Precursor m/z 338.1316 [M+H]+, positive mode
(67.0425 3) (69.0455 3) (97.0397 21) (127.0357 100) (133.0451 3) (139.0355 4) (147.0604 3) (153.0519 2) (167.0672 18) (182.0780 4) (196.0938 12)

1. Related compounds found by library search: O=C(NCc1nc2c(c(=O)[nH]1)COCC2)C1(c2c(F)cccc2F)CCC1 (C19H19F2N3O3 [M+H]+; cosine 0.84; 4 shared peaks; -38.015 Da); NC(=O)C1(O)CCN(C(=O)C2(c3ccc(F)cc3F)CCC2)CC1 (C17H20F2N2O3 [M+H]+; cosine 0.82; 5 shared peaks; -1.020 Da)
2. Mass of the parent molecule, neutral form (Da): 337.1238
3. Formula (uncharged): C16H17F2N3O3
4. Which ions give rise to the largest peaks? 167.0672 C10H9F2+, 127.0357 C7H5F2+, 97.0397 C4H5N2O+
5. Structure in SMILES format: Cc1noc(COCC(=O)N2CCC(c3c(F)cccc3F)C2)n1
6. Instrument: Bruker timsTOF Pro 2
7. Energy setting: 60 eV
8. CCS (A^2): 176.9
